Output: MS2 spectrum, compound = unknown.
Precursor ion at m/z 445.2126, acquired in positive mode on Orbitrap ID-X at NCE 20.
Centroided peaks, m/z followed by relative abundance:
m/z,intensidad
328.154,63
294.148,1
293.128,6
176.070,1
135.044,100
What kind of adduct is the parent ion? [M+H]+. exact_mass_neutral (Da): 444.2049. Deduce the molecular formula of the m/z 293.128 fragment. C18H17N2O2+. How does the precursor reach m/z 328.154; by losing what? C8H7N. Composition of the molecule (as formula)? C27H28N2O4. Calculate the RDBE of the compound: 15. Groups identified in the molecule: amide, methoxy, benzene ring, indole. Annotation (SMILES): CCOc1ccc(C(CNC(=O)c2ccccc2OC)c2c[nH]c3ccccc23)cc1OC.
